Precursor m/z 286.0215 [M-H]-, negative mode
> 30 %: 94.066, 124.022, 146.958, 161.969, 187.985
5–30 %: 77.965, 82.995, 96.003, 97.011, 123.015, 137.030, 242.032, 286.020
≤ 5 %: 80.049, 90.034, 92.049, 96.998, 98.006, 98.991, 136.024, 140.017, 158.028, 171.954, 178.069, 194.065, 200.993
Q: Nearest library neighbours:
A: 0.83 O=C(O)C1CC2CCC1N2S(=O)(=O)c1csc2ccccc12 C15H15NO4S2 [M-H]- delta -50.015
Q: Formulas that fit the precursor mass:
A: C11H13NO4S2 (+0.6 ppm), C14H10ClN3S (+1.3 ppm), C10H9NO9 (+3.6 ppm), C13H7FN3O2P (+9.7 ppm); 46 CHNOPSFCl formulas within 10 ppm
Q: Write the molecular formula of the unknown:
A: C11H13NO4S2
Q: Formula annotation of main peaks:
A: 187.985 C6H6NO2S2-; 161.969 C4H4NO2S2-; 146.958 C4H3O2S2-; 94.066 C6H8N-; 82.995 C4H3S-
Q: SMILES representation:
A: O=C(O)C1CC2CCC1N2S(=O)(=O)c1ccsc1
Q: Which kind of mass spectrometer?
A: Bruker timsTOF Pro 2
Q: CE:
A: 40 eV
Q: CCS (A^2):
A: 180.1
